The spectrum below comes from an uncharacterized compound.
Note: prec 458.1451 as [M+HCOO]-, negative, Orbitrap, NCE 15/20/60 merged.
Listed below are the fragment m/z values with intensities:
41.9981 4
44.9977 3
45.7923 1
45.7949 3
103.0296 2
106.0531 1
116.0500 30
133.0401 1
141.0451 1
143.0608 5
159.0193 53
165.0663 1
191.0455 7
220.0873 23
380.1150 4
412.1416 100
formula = C23H19N5O3
smiles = COC(=O)Nc1ccc(NC(=O)c2cn(-c3ccccc3)nc2-c2cccnc2)cc1
